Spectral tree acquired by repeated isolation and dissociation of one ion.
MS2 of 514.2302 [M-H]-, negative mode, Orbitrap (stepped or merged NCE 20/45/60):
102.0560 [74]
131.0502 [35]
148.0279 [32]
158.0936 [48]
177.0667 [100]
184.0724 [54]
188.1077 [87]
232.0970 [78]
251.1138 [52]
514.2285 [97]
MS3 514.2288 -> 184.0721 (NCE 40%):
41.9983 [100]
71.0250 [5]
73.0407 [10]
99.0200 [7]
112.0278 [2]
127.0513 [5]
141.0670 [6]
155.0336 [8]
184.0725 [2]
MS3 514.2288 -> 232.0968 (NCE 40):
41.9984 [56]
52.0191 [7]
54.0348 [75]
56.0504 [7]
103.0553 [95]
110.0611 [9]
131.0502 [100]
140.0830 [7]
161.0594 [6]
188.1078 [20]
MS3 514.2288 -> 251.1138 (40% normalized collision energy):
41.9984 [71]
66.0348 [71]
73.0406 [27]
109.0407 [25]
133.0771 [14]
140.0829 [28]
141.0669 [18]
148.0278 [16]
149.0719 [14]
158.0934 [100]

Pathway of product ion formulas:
C25H32N5O7- -(C18H22N2O4)-> C7H10N3O3-
C25H32N5O7- -(C12H18N4O4)-> C13H14NO3-
{"formula": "C25H33N5O7", "class": "Peptidomimetics / Hybrid peptides", "smiles": "CCC(NC(=O)CC(NC(=O)C(CO)NC(=O)C(CC)NC(=O)c1ccc[nH]1)c1ccccc1)C(=O)O", "name": "Asterinin D"}
